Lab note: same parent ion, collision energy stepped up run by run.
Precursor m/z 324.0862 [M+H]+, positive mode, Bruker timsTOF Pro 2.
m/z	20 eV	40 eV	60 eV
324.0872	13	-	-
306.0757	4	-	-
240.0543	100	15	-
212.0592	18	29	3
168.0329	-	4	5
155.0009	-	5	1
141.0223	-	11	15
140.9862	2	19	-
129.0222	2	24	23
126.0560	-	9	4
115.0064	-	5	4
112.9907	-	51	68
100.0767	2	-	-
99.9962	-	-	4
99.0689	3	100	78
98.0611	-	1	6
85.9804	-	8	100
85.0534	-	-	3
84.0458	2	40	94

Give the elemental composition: C13H14ClN5O3. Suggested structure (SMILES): Cc1noc(C2C(C)OCCN2C(=O)c2ncncc2Cl)n1.
